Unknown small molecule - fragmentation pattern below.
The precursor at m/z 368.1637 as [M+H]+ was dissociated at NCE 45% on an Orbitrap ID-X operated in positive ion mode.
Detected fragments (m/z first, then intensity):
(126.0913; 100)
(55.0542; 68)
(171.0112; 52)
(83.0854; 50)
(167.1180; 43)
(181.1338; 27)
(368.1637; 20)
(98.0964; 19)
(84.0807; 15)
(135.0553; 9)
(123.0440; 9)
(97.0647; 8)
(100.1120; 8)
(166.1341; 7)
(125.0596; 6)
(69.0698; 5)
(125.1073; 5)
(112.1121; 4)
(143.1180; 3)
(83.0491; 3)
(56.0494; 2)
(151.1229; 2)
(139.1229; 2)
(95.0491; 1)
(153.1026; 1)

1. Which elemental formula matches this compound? C17H25N3O4S
2. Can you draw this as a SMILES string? COc1ccc(S(=O)(=O)N2CC(NC(=O)N3CCC(C)CC3)C2)cc1
